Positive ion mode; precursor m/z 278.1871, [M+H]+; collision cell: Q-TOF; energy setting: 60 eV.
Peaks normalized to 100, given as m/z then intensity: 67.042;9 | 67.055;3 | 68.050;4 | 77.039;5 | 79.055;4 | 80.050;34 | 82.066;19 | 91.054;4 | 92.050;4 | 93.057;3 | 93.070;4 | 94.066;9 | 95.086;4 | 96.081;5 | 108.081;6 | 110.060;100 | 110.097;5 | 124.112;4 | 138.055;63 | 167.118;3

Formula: C15H23N3O2
Smiles: CCCc1nc(C(=O)N2CCC3CNCC3CC2)co1
